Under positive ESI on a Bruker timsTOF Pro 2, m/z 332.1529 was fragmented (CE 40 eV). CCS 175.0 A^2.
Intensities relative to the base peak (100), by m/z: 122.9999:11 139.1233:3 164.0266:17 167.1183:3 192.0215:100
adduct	[M+H]+
formula	C18H22ClN3O
smiles	Cn1c(C(=O)N2CCC3CNCC3CC2)c(Cl)c2ccccc21
